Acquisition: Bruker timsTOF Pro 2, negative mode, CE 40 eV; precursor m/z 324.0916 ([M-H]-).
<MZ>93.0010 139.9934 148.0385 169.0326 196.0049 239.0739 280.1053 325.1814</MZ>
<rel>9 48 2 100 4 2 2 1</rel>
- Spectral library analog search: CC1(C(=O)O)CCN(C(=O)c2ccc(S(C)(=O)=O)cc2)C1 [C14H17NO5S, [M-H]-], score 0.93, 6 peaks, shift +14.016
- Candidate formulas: C15H19NO5S (+1.5 ppm), C13H22ClFNO3P (-6.5 ppm), C9H19ClF3N3O4 (-8.4 ppm); 58 CHNOPSFCl formulas within 10 ppm
- Formula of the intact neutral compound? C15H19NO5S
- Calculate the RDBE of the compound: 7
- Functional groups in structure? carboxylic acid; amide; sulfone; benzene ring; piperidine
- Structural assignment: N1(C(=O)c2ccc(S(=O)(=O)CC)cc2)CCCC(C(=O)O)C1
